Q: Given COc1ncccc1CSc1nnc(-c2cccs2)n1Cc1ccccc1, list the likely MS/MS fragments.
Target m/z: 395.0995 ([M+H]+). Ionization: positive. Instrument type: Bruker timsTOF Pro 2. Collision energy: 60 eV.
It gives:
65.039(6)|78.034(3) = C5H4N+|91.055(11) = C7H7+|92.050(100) = C6H6N+|94.065(17) = C6H8N+|122.061(13) = C7H8NO+
CCS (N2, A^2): 189.9
